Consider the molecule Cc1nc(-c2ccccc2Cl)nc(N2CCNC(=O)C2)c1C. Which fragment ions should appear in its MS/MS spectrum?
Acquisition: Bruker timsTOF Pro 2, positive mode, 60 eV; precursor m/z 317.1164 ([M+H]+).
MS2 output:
above 30% of base peak: [111.0921, 138.0109, 183.0925 [C12H11N2+], 217.0529 [C12H10ClN2+], 234.0797 [C12H13ClN3+], 244.0638 [C13H11ClN3+], 246.0804 [C13H13ClN3+]]
5-30%: [68.0505 [C4H6N+], 80.0501, 82.0657, 95.0614, 102.0341, 109.0765 [C6H9N2+], 203.0375 [C11H8ClN2+], 219.0685 [C12H12ClN2+], 260.0950 [C14H15ClN3+]]
Collision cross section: 175.0
